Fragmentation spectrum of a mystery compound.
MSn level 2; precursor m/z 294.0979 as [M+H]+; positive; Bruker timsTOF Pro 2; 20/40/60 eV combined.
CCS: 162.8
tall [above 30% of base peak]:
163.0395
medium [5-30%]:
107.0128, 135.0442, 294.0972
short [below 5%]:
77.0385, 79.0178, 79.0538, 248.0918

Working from [M+H]+: M = 294.0979 - 1.0073 = 293.0906 Da.
Candidates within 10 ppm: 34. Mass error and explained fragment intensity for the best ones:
C14H15NO6 +2.3 ppm, 98%
C8H16N5O5P +5.9 ppm, 97%
C12H12FN5O3 -6.1 ppm, 98%
C13H16N3O3P -7.9 ppm, 97%
Parsimony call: C14H15NO6 (+2.3 ppm, RDBE 8) beats C12H12FN5O3, which covers the fragments equally but needs more heteroatom kinds.
Interpreting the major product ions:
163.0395 C9H7O3+, loss of C5H9NO3
135.0442 C8H7O2+, loss of C6H9NO4
107.0128 C6H3O2+, loss of C8H13NO4
Substructure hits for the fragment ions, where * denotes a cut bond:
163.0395 *C(=O)c1ccc2c(c1)OCCO2
135.0442 *c1ccc2c(c1)OCCO2
Verdict: C(=O)(c1ccc2c(c1)OCCO2)N1CCOC(C(=O)O)C1 (formula C14H15NO6).
Stereo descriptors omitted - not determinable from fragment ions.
